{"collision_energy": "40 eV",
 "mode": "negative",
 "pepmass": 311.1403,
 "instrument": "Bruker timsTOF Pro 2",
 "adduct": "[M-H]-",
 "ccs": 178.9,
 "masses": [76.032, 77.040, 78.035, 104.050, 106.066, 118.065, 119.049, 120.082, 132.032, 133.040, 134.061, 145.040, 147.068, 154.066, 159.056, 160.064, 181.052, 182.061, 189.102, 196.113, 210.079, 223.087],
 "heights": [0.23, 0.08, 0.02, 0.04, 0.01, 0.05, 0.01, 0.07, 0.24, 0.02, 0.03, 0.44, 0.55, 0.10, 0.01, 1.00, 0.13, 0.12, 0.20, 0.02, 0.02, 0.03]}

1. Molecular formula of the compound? C18H20N2O3
2. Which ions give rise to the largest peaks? 189.102 C11H13N2O-; 160.064 C9H8N2O-; 147.068 C9H9NO-; 120.082 C8H10N-; 118.065 C8H8N-; 104.050 C7H6N-; 77.040 C6H5-; 76.032 C6H4-
3. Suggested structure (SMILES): CCC(c1ccncc1)N(CC)C(=O)c1cccc(C(=O)O)c1
